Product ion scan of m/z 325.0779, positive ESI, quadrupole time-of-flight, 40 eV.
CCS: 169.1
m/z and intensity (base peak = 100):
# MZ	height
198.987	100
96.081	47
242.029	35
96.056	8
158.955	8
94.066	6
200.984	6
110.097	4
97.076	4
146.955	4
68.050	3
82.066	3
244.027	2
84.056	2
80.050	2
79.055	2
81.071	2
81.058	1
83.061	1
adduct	[M+H]+
formula	C12H17BrN6
smiles	Cn1nncc1CN1CCC(n2cc(Br)cn2)CC1
